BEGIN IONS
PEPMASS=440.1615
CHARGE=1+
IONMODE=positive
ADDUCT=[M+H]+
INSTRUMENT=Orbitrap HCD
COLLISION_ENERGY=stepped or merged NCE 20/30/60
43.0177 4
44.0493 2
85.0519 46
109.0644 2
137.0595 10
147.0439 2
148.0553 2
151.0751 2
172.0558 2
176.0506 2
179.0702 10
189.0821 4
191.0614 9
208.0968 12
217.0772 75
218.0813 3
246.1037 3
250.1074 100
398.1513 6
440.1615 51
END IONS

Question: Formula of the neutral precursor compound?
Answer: C23H22FN3O5
Question: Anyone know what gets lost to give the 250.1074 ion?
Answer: C10H7FN2O
Question: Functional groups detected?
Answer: amide, ketone, methoxy, benzene ring, aryl fluoride
Question: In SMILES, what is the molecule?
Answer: COc1cc(C(C)=O)ccc1OCC(=O)NCCn1nc(-c2ccc(F)cc2)ccc1=O
